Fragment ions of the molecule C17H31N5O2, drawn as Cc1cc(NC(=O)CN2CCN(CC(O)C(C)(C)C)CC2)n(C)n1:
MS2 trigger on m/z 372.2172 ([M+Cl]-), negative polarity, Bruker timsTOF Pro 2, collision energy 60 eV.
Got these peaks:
| m/z | rel. int. | ion |
|---|---|---|
| 110.072 | 999 | C5H8N3- |
| 95.049 | 354 | C6H7O- |
| 108.056 | 197 | C5H6N3- |
| 150.066 | 104 | C7H8N3O- |
| 236.155 | 89 |  |
| 250.169 | 42 |  |
| 111.032 | 24 |  |
CCS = 203.9
